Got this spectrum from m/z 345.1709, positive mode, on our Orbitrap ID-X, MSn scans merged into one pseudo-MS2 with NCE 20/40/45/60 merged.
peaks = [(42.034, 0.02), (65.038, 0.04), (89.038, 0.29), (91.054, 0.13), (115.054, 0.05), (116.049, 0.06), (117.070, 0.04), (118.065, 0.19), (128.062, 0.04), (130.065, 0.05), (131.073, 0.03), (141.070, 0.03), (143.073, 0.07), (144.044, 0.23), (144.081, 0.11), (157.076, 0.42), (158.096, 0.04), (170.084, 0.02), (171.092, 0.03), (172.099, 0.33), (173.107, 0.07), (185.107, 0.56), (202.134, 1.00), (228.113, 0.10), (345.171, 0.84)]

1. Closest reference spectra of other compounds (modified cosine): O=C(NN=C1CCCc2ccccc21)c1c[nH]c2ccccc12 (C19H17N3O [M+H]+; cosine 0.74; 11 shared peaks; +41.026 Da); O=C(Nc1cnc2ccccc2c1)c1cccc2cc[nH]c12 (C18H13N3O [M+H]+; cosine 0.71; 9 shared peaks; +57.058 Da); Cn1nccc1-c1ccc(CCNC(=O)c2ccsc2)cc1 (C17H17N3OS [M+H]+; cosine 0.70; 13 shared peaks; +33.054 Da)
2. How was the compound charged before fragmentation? [M+H]+
3. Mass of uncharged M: 344.1637
4. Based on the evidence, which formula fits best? C21H20N4O
5. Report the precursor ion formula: C21H21N4O+
6. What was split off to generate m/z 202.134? C9H5NO
7. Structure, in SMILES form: Cn1nccc1-c1ccc(CCNC(=O)c2cc3ccccc3[nH]2)cc1
